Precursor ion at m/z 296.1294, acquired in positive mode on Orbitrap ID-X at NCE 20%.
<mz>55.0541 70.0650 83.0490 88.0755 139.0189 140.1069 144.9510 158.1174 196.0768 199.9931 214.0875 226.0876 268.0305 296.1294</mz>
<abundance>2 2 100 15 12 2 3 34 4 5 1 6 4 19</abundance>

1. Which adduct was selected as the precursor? [M+H]+
2. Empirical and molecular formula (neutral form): C15H18FNO4
3. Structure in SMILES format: CC1CN(C(=O)c2c(O)cccc2F)CC2(CCOC2)O1
